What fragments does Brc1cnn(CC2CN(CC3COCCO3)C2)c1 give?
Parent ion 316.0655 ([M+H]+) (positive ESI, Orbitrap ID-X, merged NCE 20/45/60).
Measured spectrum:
316.0655=100 [C12H19BrN3O2+] 44.0493=40 [C2H6N+] 141.1383=6 201.0018=6 [C7H10BrN2+] 70.0647=5 [C4H8N+] 99.0438=4 [C5H7O2+]
